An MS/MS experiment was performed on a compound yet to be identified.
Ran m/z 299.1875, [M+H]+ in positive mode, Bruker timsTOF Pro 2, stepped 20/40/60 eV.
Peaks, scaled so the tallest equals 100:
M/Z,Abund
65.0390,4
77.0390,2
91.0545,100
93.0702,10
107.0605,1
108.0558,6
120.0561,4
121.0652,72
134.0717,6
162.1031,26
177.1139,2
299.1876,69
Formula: C17H22N4O
Smiles: COc1ccccc1CNC1CCCN(c2cccnn2)C1
